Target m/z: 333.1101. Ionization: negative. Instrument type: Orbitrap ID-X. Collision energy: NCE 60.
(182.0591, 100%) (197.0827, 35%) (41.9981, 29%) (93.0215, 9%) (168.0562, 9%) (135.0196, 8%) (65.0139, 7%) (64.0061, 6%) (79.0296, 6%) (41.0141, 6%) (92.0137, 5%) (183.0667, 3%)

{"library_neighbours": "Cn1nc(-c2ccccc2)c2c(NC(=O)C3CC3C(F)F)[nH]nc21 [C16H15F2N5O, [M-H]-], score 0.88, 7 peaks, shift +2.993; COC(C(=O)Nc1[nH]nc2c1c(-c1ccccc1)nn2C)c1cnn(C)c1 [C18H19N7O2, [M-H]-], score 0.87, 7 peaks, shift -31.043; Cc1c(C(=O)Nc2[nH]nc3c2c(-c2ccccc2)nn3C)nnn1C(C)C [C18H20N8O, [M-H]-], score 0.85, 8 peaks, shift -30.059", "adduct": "[M-H]-", "formula": "C17H14N6O2", "diagnostic_ions": "41.9981 = cyanate", "smiles": "Cn1nc(-c2ccccc2)c2c(NC(=O)c3cncc(O)c3)[nH]nc21"}
